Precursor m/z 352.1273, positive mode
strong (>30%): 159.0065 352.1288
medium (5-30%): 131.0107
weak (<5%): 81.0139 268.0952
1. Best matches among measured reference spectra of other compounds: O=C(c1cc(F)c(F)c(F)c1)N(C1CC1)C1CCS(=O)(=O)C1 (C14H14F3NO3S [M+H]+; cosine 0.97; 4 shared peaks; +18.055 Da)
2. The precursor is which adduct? [M+H]+
3. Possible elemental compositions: C17H16F3N3O2 (+1.6 ppm), C15H21F3NO3P (-3.1 ppm), C19H23ClFNS (-6.7 ppm), C10H21F3N3O5P (+8.3 ppm); 80 CHNOPSFCl formulas within 10 ppm
4. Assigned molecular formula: C17H16F3N3O2
5. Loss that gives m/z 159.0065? C10H15N3O
6. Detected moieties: amide; benzene ring; pyrrolidine; aryl fluoride
7. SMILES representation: Cc1noc(C23CCCC2CN(C(=O)c2c(F)ccc(F)c2F)C3)n1
8. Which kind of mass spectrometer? Bruker timsTOF Pro 2
9. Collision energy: stepped 20/40/60 eV
10. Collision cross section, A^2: 169.7
